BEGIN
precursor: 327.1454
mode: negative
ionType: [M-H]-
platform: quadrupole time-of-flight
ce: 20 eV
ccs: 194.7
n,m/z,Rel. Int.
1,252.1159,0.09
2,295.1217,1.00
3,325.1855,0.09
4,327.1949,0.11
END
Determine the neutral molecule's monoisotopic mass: 328.1535
Anyone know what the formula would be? C17H20N4O3
Can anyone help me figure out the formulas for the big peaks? 295.1217 C16H15N4O2-; 252.1159 C15H14N3O-
Which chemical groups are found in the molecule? amide; methoxy; carbamate; benzene ring; imidazole
Molecular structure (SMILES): C1CCC(NC(=O)OC)(C(=O)Nc2ccc(-c3ncc[nH]3)cc2)C1
